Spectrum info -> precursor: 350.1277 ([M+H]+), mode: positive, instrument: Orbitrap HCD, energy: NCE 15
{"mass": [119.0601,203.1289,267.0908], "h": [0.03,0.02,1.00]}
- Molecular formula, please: C15H19N5O3S
- Product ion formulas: 267.0908 C11H15N4O2S+; 119.0601 C7H7N2+
- Precursor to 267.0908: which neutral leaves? C4H5NO
- Which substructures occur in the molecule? sulfonamide; urea; pyridine; piperazine
- Report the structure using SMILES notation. C=CCNC(=O)N1CCN(S(=O)(=O)c2c[nH]c3ncccc23)CC1
